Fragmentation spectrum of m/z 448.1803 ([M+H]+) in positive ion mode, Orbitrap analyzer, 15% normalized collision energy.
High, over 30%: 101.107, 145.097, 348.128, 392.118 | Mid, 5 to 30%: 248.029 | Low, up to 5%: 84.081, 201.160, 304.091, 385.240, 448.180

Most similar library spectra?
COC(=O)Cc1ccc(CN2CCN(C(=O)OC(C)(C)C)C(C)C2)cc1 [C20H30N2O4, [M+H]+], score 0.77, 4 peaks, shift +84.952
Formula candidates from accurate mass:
C13H30FN7O5S2 (-0.8 ppm), C21H26FN5O3S (-2.3 ppm), C12H25F3N9O4P (+2.5 ppm), C18H28Cl2FN7O (+3.1 ppm), C18H36Cl2NO5P (+4.9 ppm); 88 CHNOPSFCl formulas within 5 ppm
MolecularFormula:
C21H26FN5O3S
Give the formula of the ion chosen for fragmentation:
C21H27FN5O3S+
Determine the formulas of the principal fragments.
248.029 C11H7FN3OS+, 145.097 C6H13N2O2+, 101.107 C5H13N2+
SMILES:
CC(C)(C)OC(=O)NC1CCN(C(c2cccc(F)c2)c2sc3ncnn3c2O)CC1
